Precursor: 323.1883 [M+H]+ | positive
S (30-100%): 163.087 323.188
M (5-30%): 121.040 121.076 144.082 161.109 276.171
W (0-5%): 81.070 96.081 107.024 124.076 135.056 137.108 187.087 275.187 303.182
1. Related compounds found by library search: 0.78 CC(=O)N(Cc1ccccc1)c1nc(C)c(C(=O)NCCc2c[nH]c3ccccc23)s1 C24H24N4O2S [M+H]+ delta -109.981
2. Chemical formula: C16H23FN4O2
3. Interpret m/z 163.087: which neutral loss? C7H13FN2O
4. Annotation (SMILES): NC(=O)C(F)C1CCN(C(=O)c2cnc3n2CCCCC3)CC1
5. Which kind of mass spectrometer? Bruker timsTOF Pro 2
6. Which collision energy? 40 eV
7. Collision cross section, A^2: 178.1
